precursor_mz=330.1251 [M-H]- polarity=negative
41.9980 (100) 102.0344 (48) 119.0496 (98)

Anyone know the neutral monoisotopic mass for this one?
331.1321
Determine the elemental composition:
C20H17N3O2
Peak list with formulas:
119.0496 C8H7O-, 102.0344 C7H4N-, 41.9980 CNO-
Fingerprint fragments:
41.9980 = cyanate
Q: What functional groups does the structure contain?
amide, nitrile, benzene ring
Write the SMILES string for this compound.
Cc1oc(-c2ccccc2)nc1CCNC(=O)c1cccc(C#N)c1
MS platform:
Orbitrap ID-X
Which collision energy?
NCE 60
